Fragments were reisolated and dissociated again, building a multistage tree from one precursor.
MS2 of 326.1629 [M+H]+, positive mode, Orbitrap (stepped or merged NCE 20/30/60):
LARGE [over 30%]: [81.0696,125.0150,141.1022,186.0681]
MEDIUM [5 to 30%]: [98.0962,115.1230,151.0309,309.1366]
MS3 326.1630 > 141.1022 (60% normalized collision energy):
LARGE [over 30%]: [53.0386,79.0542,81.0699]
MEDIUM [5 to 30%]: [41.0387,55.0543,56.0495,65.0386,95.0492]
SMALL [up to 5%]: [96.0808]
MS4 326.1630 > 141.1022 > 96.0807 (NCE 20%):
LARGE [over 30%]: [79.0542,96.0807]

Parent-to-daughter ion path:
C16H25ClN3O2+ -(C9H12ClNO)-> C7H13N2O+ -(CH3NO)-> C6H10N+
Question: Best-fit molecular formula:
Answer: C16H24ClN3O2
Question: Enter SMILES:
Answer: NC1CCCC1CNC(=O)NCC(CO)c1ccc(Cl)cc1
